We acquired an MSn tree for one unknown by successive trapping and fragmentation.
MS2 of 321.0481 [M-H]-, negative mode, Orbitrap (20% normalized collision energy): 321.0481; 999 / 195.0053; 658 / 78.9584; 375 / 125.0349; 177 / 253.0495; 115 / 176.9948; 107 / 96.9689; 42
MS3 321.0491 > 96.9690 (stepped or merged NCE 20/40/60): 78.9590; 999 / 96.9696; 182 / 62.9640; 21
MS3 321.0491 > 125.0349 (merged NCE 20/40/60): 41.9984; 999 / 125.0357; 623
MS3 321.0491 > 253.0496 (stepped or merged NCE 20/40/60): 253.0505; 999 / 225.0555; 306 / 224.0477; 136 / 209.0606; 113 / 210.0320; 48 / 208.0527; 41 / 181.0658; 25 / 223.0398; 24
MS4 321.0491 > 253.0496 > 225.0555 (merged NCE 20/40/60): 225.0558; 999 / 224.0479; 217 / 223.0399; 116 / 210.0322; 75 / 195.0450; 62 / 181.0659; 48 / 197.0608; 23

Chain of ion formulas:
C10H14N2O8P- -(C10H12N2O4)-> H2O4P-
C10H14N2O8P- -(C5H9O6P)-> C5H5N2O2-
Q: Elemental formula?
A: C10H15N2O8P
Q: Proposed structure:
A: Cc1cn(C2CC(O)C(COP(=O)(O)O)O2)c(=O)[nH]c1=O
Q: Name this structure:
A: 5'-Thymidylic acid
Q: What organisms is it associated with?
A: Homo sapiens, Escherichia coli
